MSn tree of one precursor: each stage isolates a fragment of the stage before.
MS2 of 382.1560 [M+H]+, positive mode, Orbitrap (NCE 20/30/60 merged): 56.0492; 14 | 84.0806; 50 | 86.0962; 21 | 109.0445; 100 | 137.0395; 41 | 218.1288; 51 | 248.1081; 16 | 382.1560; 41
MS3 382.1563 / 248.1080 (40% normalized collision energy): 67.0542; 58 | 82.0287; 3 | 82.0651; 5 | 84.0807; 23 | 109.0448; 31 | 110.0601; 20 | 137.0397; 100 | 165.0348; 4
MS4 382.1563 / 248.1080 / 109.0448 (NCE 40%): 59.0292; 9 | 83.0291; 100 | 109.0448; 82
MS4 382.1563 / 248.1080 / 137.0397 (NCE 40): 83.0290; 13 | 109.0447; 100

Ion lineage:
C21H21FN3O3+, minus C7H6N2O gives C14H15FNO2+, minus C7H9NO2 gives C7H6F+
C21H21FN3O3+, minus C7H6N2O gives C14H15FNO2+, minus C6H9NO gives C8H6FO+
FORMULA: C21H20FN3O3
SMILES: O=C(C1Cc2cc(F)ccc2O1)N1CCC(n2c(=O)[nH]c3ccccc32)CC1
